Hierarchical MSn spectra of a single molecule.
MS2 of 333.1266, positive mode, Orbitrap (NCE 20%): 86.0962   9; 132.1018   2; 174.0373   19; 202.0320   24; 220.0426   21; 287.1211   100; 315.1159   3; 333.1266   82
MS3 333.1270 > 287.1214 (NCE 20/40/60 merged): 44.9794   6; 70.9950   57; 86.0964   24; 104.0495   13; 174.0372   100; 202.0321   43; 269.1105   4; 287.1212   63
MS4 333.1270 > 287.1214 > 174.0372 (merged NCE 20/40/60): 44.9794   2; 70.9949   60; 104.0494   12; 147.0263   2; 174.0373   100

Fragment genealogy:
C17H21N2O3S+ -(CH2O2)-> C16H19N2OS+ -(C6H11NO)-> C10H8NS+
Give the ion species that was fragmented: [M+H]+. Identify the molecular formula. C17H20N2O3S. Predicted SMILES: CC(C)CC(NC(=O)Cc1csc(-c2ccccc2)n1)C(=O)O.
